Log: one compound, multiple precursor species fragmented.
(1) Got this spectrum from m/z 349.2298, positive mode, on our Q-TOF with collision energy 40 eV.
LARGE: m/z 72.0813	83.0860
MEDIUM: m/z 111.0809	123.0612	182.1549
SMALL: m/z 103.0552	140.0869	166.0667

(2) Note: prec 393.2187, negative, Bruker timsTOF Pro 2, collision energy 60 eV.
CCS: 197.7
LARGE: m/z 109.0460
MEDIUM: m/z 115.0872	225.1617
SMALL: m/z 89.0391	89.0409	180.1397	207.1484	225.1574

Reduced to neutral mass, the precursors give 348.2225 from 349.2298 as [M+H]+, 348.2205 from 393.2187 as [M+HCOO]-.
Chemical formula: C20H29FN2O2
Give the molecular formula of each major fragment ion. from the [M+HCOO]- precursor, 207.1484 C12H19N2O-; 180.1397 C11H18NO-; 115.0872 C5H11N2O-; 109.0460 C7H6F-
Suggested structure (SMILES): CC(C)C(NC(=O)C1CCCCC1)C(=O)NCCc1cccc(F)c1
